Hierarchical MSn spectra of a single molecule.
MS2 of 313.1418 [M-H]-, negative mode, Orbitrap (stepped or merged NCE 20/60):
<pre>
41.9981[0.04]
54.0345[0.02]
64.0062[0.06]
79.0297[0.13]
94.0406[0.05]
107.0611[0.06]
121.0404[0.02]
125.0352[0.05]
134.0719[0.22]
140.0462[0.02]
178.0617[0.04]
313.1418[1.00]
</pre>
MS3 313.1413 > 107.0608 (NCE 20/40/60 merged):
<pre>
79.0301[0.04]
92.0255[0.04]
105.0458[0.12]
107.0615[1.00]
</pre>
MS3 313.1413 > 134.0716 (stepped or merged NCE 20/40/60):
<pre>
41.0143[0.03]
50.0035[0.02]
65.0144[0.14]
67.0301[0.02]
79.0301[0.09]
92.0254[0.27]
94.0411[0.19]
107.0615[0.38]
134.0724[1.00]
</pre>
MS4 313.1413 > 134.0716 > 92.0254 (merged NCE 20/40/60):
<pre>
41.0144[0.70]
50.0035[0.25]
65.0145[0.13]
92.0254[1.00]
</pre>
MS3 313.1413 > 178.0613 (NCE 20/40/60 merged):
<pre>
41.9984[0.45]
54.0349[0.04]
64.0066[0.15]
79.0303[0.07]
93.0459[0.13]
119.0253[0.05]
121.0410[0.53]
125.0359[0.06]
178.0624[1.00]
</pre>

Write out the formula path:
C15H17N6O2- -(C9H10N4O2)-> C6H7N2-
C15H17N6O2- -(C8H9N3O2)-> C7H8N3- -(C3H6)-> C4H2N3-
C15H17N6O2- -(C7H9N3)-> C8H8N3O2-
{"formula": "C15H18N6O2", "smiles": "Cn1c(=O)cc(N2CC3CN(c4ccncn4)CC3C2)[nH]c1=O"}
